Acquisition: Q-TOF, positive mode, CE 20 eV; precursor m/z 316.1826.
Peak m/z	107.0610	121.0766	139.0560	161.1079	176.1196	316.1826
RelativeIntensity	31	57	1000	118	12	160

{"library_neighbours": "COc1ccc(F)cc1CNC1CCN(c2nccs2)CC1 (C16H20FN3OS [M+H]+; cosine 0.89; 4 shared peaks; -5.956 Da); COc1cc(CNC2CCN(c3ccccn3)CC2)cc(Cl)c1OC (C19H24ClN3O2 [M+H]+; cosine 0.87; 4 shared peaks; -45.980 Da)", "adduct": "[M+H]+", "candidate_formulas": "C18H22FN3O (+2.0 ppm), C10H26FN5O3S (+4.1 ppm), C14H28ClF2NO2 (-7.4 ppm); 22 CHNOPSFCl formulas within 10 ppm", "formula": "C18H22FN3O", "fragments": "139.0560 C8H8FO+, 121.0766 C7H9N2+", "name": "N-[(3-fluoro-4-methoxyphenyl)methyl]-1-(pyridin-2-yl)piperidin-4-amine", "smiles": "COc1ccc(CNC2CCN(c3ccccn3)CC2)cc1F"}
